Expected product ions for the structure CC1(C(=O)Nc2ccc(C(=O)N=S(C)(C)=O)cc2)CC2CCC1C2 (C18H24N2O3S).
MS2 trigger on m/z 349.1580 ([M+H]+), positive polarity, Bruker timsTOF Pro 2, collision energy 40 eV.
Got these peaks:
[109.1014]=100 [C8H13+] / [120.0118]=13 [C3H6NO2S+] / [120.0449]=3 [C7H6NO+] / [121.0292]=5 / [256.1342]=37 [C16H18NO2+]
CCS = 194.6
